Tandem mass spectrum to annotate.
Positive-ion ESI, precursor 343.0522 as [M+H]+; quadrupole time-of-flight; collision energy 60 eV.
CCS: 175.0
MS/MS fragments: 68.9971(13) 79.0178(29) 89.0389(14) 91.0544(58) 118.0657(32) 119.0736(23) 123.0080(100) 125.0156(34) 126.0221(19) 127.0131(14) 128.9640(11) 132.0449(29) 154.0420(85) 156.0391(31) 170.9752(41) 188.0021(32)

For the [M+H]+ case the neutral comes to 343.0522 - 1.0073 = 342.0449 Da.
Accurate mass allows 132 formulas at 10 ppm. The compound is C14H15ClN2O4S (+2.4 ppm, 8 rings plus double bonds).
Fragment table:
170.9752 C6H3O4S+, loss of C8H13ClN2
154.0420 C8H9ClN+, loss of C6H7NO4S
125.0156 C7H6Cl+, loss of C7H10N2O4S; chlorobenzyl
118.0657 C8H8N+, loss of C6H8ClNO4S
91.0544 C7H7+, loss of C7H9ClN2O4S
We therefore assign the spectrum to CN(C(=O)c1cc(S(N)(=O)=O)c(C)o1)c1ccc(C)c(Cl)c1, a compound of formula C14H15ClN2O4S.
